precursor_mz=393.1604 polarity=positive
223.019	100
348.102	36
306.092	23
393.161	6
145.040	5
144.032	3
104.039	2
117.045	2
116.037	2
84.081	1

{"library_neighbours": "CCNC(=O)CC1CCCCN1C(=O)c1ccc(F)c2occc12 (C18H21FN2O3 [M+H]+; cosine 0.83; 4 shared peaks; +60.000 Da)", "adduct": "[M+H]+", "candidate_formulas": "C18H24N4O4S (+3.3 ppm), C18H25ClN6S (-4.8 ppm), C15H22F2N4O6 (+6.1 ppm), C20H25ClN2O4 (+7.2 ppm); 131 CHNOPSFCl formulas within 10 ppm", "formula": "C18H24N4O4S", "rdbe": "9", "smiles": "CCNC(=O)CC1CCCCN1C(=O)c1nc(S(C)(=O)=O)n2ccccc12", "instrument": "Bruker timsTOF Pro 2", "collision_energy": "20/40/60 eV combined", "ccs": "193.4"}
